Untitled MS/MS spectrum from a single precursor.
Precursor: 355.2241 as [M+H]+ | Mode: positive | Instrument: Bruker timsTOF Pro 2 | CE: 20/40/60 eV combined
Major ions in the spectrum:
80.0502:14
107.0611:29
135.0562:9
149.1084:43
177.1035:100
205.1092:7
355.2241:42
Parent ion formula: C19H27N6O+. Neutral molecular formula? C19H26N6O. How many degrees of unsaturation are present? 10. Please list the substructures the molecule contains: amide, aniline nitrogen, piperidine, pyrazole, pyrimidine. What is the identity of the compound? 4-[1-(5-cyclopropyl-1-propyl-1H-pyrazole-4-carbonyl)piperidin-3-yl]pyrimidin-2-amine. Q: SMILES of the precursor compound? CCCn1ncc(C(=O)N2CCCC(c3ccnc(N)n3)C2)c1C1CC1.
